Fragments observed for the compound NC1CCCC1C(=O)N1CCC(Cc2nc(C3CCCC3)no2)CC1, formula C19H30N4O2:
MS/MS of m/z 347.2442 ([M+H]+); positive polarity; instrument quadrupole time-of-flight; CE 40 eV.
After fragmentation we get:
236.176 100 C13H22N3O+
82.065 40 C5H8N+
126.092 35 C7H12NO+
112.076 21 C6H10NO+
84.081 11 C5H10N+
83.049 8 C5H7O+
69.070 7 C5H9+
111.092 7 C6H11N2+
67.055 5 C5H7+
95.049 4 C6H7O+
94.065 3 C6H8N+
262.155 3 C14H20N3O2+
330.218 2 C19H28N3O2+
